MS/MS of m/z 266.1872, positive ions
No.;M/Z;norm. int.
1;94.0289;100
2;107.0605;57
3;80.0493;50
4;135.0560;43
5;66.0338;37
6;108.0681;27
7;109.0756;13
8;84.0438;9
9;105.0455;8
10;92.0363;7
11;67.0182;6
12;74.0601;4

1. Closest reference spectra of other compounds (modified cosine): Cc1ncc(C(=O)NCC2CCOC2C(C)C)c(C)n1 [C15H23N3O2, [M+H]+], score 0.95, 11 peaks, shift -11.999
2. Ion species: [M+H]+
3. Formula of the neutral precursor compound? C14H23N3O2
4. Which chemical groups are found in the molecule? amide, alcohol, pyrimidine
5. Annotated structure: Cc1ncc(C(=O)N(C)C(CO)C(C)(C)C)c(C)n1
6. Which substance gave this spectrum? N-(1-hydroxy-3,3-dimethylbutan-2-yl)-N,2,4-trimethylpyrimidine-5-carboxamide
7. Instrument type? Bruker timsTOF Pro 2
8. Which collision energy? 60 eV
9. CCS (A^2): 163.5
